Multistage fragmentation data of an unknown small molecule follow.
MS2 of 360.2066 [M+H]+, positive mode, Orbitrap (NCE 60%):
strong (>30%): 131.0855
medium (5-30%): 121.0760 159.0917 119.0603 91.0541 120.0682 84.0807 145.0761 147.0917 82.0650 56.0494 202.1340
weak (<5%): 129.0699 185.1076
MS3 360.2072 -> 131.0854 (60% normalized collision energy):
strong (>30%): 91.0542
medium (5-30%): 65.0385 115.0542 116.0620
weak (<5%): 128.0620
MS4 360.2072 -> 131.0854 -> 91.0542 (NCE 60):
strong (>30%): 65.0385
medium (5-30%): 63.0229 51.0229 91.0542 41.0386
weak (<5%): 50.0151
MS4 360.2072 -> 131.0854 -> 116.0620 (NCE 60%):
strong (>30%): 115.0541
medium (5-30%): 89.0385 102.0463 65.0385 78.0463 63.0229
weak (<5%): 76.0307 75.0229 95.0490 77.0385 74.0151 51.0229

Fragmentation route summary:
C23H26N3O+ -(C13H15N3O)-> C10H11+ -(C3H4)-> C7H7+
C23H26N3O+ -(C13H15N3O)-> C10H11+ -(CH3)-> C9H8+
Q: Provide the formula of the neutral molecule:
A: C23H25N3O
Q: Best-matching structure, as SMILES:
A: c1cnc2[nH]cc(C3CCN(C(=O)C4CCCc5ccccc54)CC3)c2c1
